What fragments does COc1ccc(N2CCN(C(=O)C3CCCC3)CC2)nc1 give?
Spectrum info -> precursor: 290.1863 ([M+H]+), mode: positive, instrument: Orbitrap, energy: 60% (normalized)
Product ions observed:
41.0385; 12 [C3H5+]
69.0696; 100 [C5H9+]
70.0649; 3 [C4H8N+]
108.0681; 3 [C6H8N2+]
125.0708; 3 [C6H9N2O+]
126.0548; 2
136.0631; 28 [C7H8N2O+]
151.0866; 78 [C8H11N2O+]
194.1291; 4 [C10H16N3O+]
